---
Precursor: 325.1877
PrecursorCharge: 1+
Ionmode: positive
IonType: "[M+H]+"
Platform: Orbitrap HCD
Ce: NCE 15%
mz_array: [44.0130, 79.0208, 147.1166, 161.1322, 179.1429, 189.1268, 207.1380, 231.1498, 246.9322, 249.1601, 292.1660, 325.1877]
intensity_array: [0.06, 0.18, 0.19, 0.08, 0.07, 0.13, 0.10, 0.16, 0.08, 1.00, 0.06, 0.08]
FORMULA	C15H24N4O4
SMILES	NC(=O)c1noc(C(CCCC2CCCCC2)CC(=O)NO)n1
